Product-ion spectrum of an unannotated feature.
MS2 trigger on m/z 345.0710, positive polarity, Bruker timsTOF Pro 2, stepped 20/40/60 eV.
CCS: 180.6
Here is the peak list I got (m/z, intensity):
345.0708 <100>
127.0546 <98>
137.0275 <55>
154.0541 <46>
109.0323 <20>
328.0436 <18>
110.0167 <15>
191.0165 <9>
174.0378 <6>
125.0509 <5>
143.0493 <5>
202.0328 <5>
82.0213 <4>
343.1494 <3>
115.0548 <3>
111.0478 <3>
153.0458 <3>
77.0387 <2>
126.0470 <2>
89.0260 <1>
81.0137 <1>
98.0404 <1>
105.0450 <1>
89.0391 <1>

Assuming [M+H]+, what neutral mass results? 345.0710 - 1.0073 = 344.0637 Da.
Mass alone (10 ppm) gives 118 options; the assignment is C17H13FN2O3S, error +1.8 ppm, RDBE 12.
So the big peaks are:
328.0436 C17H11FNO3S+, loss of ammonia (H3N)
191.0165 C10H7O2S+, loss of C7H7FN2O
127.0546 C10H7+, loss of C7H7FN2O3S
125.0509 C6H6FN2+, loss of C11H8O3S
Each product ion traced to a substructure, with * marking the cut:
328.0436 *C(=O)c1ccc(NS(=O)(=O)c2cccc3ccccc23)cc1F
191.0165 *S(=O)(=O)c1cccc2ccccc12
127.0546 *c1cccc2ccccc12
The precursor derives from 2-fluoro-4-(naphthalene-1-sulfonamido)benzamide (C17H13FN2O3S), SMILES NC(=O)c1ccc(NS(=O)(=O)c2cccc3ccccc23)cc1F.
